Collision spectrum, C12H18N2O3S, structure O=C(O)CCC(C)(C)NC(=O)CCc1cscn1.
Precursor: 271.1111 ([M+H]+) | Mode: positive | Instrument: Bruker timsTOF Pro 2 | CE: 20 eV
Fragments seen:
[140.017,1.00] C6H6NOS+ / [271.112,0.20] C12H19N2O3S+ / [157.043,0.12] C6H9N2OS+ / [139.033,0.10] C6H7N2S+ / [112.022,0.04] C5H6NS+ / [115.076,0.04] C6H11O2+ / [97.065,0.03] C6H9O+
CCS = 162.0
